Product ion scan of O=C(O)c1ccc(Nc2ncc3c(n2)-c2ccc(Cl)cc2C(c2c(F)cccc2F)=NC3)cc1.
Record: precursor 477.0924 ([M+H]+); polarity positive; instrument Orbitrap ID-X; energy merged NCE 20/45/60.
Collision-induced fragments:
mz,intensity
55.0540,25
79.0539,38
81.0696,11
86.0597,79
107.0852,14
127.0350,31
131.0814,49
140.0303,41
145.0757,30
204.0493,11
281.0887,15
287.0312,28
288.0390,58
289.0468,27
315.0500,11
316.0576,30
340.0449,10
477.0924,100
